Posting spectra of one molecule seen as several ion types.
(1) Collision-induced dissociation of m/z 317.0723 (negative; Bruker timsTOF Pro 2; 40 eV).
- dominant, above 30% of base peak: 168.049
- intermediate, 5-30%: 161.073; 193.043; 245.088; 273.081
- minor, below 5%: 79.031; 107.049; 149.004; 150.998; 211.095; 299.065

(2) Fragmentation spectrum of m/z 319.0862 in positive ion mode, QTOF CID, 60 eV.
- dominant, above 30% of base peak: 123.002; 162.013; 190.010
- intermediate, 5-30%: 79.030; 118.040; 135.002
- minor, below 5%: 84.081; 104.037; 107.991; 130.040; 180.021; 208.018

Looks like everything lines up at 318.0796 from 317.0723 as [M-H]-, 318.0789 from 319.0862 as [M+H]+ neutral.
- Best-fit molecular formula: C14H14N4O3S
- Which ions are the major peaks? from the [M-H]- precursor, 273.081 C13H13N4OS-; 245.088 C12H13N4S-
- Top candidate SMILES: O=C(O)C1CCCCN1C(=O)c1csc(-c2ncccn2)n1
- Give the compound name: (2R)-1-[2-(pyrimidin-2-yl)-1,3-thiazole-4-carbonyl]piperidine-2-carboxylic acid
